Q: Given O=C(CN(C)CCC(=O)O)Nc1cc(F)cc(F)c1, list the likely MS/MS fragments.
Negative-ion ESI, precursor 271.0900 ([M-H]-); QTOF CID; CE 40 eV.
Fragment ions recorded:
Mz = { 128.0316, 199.0696, 108.0263, 88.0200 };
y = { 1000, 364, 32, 22 };
assignment = ["C6H4F2N-", "C9H9F2N2O-", "", ""]
